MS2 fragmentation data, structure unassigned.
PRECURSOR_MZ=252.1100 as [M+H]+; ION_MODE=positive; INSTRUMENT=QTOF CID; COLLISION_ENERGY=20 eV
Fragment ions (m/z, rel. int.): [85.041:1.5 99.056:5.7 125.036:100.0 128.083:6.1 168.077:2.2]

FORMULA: C10H13N5O3
GROUPS: urea
SMILES: Cc1noc(C(C)NC(=O)Nc2cc(C)on2)n1
